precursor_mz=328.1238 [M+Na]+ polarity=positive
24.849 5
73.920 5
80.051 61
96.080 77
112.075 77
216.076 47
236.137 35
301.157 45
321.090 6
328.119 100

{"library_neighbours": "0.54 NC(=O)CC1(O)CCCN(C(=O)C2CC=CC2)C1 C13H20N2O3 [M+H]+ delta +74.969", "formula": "C16H17F2N3O", "groups": "amide; benzene ring; piperidine; pyrazole; aryl fluoride", "smiles": "O=C(Cc1ccc(F)c(F)c1)N1CCCCC1c1cn[nH]c1", "instrument": "Bruker timsTOF Pro 2", "collision_energy": "20/40/60 eV combined", "ccs": "182.3"}
